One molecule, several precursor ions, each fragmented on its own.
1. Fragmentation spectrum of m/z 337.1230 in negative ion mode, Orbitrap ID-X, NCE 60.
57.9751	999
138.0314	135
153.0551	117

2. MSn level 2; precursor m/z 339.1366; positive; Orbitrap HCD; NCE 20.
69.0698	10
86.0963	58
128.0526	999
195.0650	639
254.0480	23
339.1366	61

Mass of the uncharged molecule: 338.1303 from 337.1230 as [M-H]-; 338.1293 from 339.1366 as [M+H]+.
{"formula": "C16H22N2O4S", "fragments": "from the [M+H]+ precursor, 195.0650 C10H11O4+, 128.0526 C6H10NS+, 86.0963 C5H12N+", "smiles": "COc1cc(C(=O)NC(=S)N2CCCCC2)cc(OC)c1OC"}
